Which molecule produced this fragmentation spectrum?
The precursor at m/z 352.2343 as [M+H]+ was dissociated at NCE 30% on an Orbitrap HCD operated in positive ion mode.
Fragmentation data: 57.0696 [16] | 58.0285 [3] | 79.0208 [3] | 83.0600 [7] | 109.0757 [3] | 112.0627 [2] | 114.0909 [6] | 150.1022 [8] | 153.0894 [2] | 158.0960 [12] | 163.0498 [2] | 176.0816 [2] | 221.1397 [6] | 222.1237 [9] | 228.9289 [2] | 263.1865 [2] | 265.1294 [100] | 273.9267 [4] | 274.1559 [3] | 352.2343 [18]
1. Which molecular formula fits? C17H29N5O3
2. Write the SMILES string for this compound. C1C(c2nccn2C)C(NC(=O)COC)CN1C(=O)N(C)CC(C)C
